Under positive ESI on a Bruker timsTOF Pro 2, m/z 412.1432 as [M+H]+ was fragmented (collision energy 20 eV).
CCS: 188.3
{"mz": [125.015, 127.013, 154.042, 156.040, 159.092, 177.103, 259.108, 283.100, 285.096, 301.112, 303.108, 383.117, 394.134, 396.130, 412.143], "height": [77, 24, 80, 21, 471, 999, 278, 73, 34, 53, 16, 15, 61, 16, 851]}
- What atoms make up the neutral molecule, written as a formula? C22H22ClN3O3
- Structure, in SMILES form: O=C(Nc1ccccc1N1CCCC1=O)C1CC(=O)N(Cc2ccccc2Cl)C1
- What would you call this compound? 1-[(2-chlorophenyl)methyl]-5-oxo-N-[2-(2-oxopyrrolidin-1-yl)phenyl]pyrrolidine-3-carboxamide
